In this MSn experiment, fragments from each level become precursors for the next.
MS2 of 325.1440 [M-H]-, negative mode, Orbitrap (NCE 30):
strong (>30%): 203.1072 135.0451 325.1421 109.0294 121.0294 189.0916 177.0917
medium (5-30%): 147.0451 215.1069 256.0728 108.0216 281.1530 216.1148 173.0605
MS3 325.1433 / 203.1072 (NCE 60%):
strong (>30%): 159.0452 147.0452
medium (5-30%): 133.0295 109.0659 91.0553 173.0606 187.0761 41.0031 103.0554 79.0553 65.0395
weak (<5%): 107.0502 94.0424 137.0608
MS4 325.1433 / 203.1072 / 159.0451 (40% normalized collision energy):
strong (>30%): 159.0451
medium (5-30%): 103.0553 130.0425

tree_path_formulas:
C20H21O4-, minus C7H6O2 gives C13H15O2-, minus C3H8 gives C10H7O2-
1. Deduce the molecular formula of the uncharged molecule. C20H22O4
2. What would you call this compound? Preglabridin
3. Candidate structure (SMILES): CC(C)=CCc1c(O)ccc2c1OCC(c1ccc(O)cc1O)C2
